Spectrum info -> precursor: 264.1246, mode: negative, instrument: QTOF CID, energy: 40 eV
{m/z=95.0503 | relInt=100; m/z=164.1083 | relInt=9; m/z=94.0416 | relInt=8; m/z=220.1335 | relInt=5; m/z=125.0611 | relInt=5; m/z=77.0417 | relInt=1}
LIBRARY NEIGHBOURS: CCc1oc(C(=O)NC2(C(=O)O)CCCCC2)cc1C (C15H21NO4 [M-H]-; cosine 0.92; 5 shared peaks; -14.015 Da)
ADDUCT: [M-H]-
FORMULA: C14H19NO4
SMILES: CCc1ccc(C(=O)NC2(C(=O)O)CCCCC2)o1
